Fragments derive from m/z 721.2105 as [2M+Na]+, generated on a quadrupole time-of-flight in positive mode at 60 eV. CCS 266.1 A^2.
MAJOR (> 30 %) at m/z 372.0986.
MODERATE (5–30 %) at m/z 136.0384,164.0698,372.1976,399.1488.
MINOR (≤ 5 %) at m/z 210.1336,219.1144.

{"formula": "C16H19N3O4S", "groups": "carboxylic acid; sulfonamide; benzene ring; piperidine; pyrazole", "name": "2-{1-[(1-phenyl-1H-pyrazol-4-yl)sulfonyl]piperidin-2-yl}acetic acid", "smiles": "O=C(O)CC1CCCCN1S(=O)(=O)c1cnn(-c2ccccc2)c1"}
